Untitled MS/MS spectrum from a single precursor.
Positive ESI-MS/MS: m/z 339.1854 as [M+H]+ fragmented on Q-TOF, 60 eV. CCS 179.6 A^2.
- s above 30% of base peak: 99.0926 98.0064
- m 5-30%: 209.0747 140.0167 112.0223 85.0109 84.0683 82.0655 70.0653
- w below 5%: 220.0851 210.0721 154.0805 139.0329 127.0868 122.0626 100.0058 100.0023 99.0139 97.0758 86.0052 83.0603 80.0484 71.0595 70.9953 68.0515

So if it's [M+H]+, the molecule itself is 339.1854 - 1.0073 = 338.1781 Da.
10 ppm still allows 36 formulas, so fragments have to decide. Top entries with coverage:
C16H26N4O2S +1.4 ppm, 98%
C11H27ClN8S +3.9 ppm, 98%
C13H24F2N4O4 +4.6 ppm, 99%
C9H23FN10OS +6.0 ppm, 98%
Tie-break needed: C16H26N4O2S = C13H24F2N4O4 on fragment coverage. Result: C16H26N4O2S (+1.4 ppm, RDBE 6).
Reading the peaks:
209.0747 C10H13N2OS+, loss of C6H14N2O
140.0167 C6H6NOS+, loss of C10H21N3O
112.0223 C5H6NS+, loss of C11H21N3O2
99.0926 C5H11N2+, loss of C11H16N2O2S
98.0064 C4H4NS+, loss of C12H23N3O2
84.0683 C4H8N2+, loss of C12H19N2O2S
70.0653 C4H8N+, loss of C12H19N3O2S
Fragment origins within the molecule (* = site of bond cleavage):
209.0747 *CCN(CC*)C(=O)CCc1cncs1
140.0167 *C(=O)CCc1cncs1
112.0223 *CCc1cncs1
99.0926 *CN1CCN(*)CC1
Taken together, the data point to CCC(C)NC(=O)CN1CCN(C(=O)CCc2cncs2)CC1 (C16H26N4O2S).
